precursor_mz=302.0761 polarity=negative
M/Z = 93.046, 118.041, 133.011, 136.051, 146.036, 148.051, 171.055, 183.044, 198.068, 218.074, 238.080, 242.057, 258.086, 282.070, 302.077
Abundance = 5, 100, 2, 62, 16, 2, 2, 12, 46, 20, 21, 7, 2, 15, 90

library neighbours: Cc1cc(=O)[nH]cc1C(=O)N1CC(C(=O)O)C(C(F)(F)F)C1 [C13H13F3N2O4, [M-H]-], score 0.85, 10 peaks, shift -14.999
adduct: [M-H]-
neutral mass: 303.0831
candidate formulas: C12H12F3N3O3 (+1.0 ppm), C9H17Cl2F2N5 (+1.5 ppm), C8H11F2N9S (+2.5 ppm), C20H14ClN (+6.3 ppm); 48 CHNOPSFCl formulas within 10 ppm
formula: C12H12F3N3O3
name: (3S,4S)-1-(4-aminopyridine-3-carbonyl)-4-(trifluoromethyl)pyrrolidine-3-carboxylic acid
smiles: Nc1ccncc1C(=O)N1CC(C(=O)O)C(C(F)(F)F)C1
instrument: Bruker timsTOF Pro 2
collision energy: 20/40/60 eV combined
ccs: 158.6
